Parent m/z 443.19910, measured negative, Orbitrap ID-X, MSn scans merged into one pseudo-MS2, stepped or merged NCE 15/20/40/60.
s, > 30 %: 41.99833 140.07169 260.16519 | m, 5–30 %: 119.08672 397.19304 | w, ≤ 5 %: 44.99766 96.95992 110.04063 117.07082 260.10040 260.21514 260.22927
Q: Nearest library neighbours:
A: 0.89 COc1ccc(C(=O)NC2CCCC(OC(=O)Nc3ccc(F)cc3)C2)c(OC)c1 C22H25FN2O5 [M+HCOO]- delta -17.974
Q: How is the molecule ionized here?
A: [M+HCOO]-
Q: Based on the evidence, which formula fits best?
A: C23H27FN2O3
Q: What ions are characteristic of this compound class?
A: 41.99833 = cyanate
Q: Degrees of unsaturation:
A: 11
Q: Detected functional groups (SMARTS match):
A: amide, carbamate, benzene ring, aryl fluoride
Q: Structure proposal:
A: O=C(Nc1ccc(F)cc1)OC1CCCC(NC(=O)C(CC)c2ccccc2)C1
